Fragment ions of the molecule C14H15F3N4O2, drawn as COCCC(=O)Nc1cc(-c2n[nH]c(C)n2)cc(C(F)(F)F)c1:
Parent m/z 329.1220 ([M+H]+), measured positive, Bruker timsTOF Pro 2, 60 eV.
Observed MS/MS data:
**TALL [> 30 %]** 158.022, 160.037, 165.027, 185.033, 187.049, 221.064, 223.079, 226.060, 243.086
**MEDIUM [5–30 %]** 151.036, 182.053, 186.041
CCS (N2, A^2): 178.6
